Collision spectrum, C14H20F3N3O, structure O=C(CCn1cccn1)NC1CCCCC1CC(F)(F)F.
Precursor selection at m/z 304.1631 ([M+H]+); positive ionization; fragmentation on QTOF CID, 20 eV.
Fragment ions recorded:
(72.045, 2) C3H6NO+; (123.056, 39) C6H7N2O+; (236.127, 100) C11H17F3NO+; (304.164, 56) C14H21F3N3O+
